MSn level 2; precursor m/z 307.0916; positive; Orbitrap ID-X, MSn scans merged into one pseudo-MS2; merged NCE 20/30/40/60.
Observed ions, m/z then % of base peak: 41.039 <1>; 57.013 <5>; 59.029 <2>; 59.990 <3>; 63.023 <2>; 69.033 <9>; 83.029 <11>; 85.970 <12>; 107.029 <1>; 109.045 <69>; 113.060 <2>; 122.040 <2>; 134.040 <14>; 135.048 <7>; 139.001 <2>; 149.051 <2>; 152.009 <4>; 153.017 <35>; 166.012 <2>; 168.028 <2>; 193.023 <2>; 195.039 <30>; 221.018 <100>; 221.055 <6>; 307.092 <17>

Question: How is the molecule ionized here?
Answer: [M+H]+
Question: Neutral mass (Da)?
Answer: 306.0838
Question: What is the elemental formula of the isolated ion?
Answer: C15H16FN2O2S+
Question: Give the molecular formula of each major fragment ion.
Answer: 221.055 C11H10FN2S+; 221.018 C10H6FN2OS+; 195.039 C9H8FN2S+; 109.045 C7H6F+; 69.033 C4H5O+
Question: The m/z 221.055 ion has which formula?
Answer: C11H10FN2S+
Question: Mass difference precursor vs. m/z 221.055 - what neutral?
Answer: C4H6O2
Question: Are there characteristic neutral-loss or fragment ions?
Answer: 109.045 = fluorobenzyl
Question: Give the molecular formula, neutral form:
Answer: C15H15FN2O2S
Question: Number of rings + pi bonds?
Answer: 9
Question: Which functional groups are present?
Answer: amide; benzene ring; thiazole; aryl fluoride
Question: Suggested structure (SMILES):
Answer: c1cc(-c2cnc(NC(=O)C3CCOC3C)s2)ccc1F
Question: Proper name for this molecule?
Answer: N-[5-(4-fluorophenyl)-1,3-thiazol-2-yl]-2-methyloxolane-3-carboxamide
